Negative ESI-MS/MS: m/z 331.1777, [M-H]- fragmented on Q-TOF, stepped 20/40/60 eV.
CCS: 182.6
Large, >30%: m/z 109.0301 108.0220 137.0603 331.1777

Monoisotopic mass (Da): 332.1848. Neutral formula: C17H24N4O3. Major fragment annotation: 137.0603 C8H9O2-, 109.0301 C6H5O2-, 108.0220 C4H2N3O-. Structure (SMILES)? CCOc1ccccc1OCCN1CC(OC)C(c2c[nH]nn2)C1. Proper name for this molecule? 4-[(3S,4S)-1-[2-(2-ethoxyphenoxy)ethyl]-4-methoxypyrrolidin-3-yl]-1H-1,2,3-triazole.
